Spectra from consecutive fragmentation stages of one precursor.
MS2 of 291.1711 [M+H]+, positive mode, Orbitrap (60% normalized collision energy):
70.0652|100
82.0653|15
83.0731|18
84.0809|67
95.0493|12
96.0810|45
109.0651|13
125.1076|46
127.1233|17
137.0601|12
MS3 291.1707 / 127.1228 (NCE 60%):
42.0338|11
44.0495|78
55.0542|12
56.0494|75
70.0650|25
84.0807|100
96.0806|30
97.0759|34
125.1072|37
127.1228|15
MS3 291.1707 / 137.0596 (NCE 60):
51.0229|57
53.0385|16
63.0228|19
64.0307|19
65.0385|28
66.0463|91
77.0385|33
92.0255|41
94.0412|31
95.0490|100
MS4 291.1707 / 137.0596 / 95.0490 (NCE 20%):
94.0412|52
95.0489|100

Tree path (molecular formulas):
C16H23N2O3+, minus C9H8O3 gives C7H15N2+
C16H23N2O3+, minus C8H14N2O gives C8H9O2+, minus C2H2O gives C6H7O+
{"formula": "C16H22N2O3", "smiles": "COc1ccc(OCC(=O)N2CCN3CCCC3C2)cc1"}
